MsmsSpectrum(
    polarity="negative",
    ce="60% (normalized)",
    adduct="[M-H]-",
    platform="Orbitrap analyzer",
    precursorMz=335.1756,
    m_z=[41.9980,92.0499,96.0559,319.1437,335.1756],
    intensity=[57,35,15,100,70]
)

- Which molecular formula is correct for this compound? C21H24N2O2
- Peak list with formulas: 319.1437 C20H19N2O2-, 41.9980 CNO-
- Any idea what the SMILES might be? CC(C)c1ccc(C(=O)Nc2ccc(C(=O)N3CCCC3)cc2)cc1
- Which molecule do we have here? 4-isopropyl-N-[4-(1-pyrrolidinylcarbonyl)phenyl]benzamide
